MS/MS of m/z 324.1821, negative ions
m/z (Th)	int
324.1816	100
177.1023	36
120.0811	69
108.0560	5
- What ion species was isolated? [M-H]-
- Formula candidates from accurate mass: C10H27N7O3S (-0.7 ppm), C17H27NO5 (+1.4 ppm), C15H29F2NO2S (+2.1 ppm), C18H23N5O (-2.7 ppm); 11 CHNOPSFCl formulas within 5 ppm
- Which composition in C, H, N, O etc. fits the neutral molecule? C18H23N5O
- Putative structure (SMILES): Cc1cc(C)cc(NC(=O)N(C)C2CN(c3ccc(C)nn3)C2)c1
- Instrument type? Orbitrap ID-X
- Collision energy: NCE 20%
